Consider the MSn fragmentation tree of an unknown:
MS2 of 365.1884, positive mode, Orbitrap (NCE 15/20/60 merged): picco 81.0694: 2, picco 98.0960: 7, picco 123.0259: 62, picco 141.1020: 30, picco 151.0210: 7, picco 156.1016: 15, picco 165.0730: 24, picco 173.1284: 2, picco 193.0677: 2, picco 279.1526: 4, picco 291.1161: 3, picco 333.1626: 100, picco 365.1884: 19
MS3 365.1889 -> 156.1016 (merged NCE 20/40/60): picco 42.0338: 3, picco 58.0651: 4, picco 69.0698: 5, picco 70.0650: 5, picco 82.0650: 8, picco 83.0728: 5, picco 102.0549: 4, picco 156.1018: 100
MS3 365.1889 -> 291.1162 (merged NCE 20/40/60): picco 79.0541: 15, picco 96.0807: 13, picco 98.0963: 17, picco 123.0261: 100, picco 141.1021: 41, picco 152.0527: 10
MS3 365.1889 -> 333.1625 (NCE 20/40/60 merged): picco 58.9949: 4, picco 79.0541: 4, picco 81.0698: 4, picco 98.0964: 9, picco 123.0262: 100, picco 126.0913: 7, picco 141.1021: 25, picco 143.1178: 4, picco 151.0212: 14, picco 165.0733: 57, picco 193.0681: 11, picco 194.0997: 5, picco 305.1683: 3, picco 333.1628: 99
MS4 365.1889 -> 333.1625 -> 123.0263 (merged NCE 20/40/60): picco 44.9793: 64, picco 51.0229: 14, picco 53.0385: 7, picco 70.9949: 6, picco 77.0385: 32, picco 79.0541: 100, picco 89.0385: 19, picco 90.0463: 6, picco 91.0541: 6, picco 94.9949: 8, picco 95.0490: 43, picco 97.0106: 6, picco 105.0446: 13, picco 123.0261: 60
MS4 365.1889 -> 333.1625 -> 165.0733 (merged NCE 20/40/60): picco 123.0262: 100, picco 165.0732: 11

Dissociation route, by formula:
C19H29N2O3S+ -(C11H15NOS)-> C8H14NO2+
C19H29N2O3S+ -(C4H10O)-> C15H19N2O2S+
C19H29N2O3S+ -(CH4O)-> C18H25N2O2S+ -(C11H18N2O2)-> C7H7S+
C19H29N2O3S+ -(CH4O)-> C18H25N2O2S+ -(C8H12N2O2)-> C10H13S+
adduct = [M+H]+
formula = C19H28N2O3S
smiles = COC(=O)N1CCC(CNC(=O)Cc2ccc(SC(C)C)cc2)CC1
